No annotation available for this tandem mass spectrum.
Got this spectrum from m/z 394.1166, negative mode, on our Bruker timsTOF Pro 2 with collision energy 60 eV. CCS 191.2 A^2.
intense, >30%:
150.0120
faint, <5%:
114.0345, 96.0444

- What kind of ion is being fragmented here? [M+HCOO]-
- Candidate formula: C17H20ClN3O3
- Compound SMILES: C(=O)(CCn1ccc2cc(Cl)ccc21)N1CCCC(O)(C(N)=O)C1
- Name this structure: 1-[3-(5-chloro-1H-indol-1-yl)propanoyl]-3-hydroxypiperidine-3-carboxamide
